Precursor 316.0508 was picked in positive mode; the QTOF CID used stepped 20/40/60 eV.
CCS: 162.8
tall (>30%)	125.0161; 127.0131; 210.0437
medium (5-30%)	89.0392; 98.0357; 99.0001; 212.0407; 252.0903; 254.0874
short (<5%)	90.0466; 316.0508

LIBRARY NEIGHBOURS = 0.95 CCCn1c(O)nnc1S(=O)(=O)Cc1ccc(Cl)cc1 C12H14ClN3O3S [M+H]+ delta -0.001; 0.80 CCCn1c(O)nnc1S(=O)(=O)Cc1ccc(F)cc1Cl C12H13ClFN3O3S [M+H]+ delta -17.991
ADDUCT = [M+H]+
CANDIDATE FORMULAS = C15H10ClF4N (-0.8 ppm), C12H14ClN3O3S (-2.9 ppm), C13H12ClF2N3S (+8.5 ppm), C8H13ClF2N5O2P (-9.0 ppm); 70 CHNOPSFCl formulas within 10 ppm
FORMULA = C12H14ClN3O3S
PRECURSOR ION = C12H15ClN3O3S+
FRAGMENTS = 98.0357 C3H4N3O+; 90.0466 C7H6+; 89.0392 C7H5+
RDBE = 7
SMILES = c1c(Cl)cccc1CS(=O)(=O)c1nnc(O)n1CCC
